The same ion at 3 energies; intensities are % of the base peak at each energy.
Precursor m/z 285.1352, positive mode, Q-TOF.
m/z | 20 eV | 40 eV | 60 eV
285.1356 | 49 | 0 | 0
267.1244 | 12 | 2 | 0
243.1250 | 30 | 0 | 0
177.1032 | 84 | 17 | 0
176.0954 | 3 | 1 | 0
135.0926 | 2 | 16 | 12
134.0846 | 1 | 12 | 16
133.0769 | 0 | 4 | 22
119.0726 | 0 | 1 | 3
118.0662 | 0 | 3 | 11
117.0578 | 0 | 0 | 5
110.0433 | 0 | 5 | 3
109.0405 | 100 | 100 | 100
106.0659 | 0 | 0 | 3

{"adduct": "[M+H]+", "fragments": "267.1244 C15H15N4O+, 243.1250 C13H15N4O+, 177.1032 C10H13N2O+, 135.0926 C8H11N2+, 134.0846 C8H10N2+, 133.0769 C8H9N2+, 118.0662 C8H8N+, 109.0405 C5H5N2O+", "formula": "C15H16N4O2", "smiles": "CC(=O)N1CCc2cc(NC(=O)c3cc(C)n[nH]3)ccc21"}
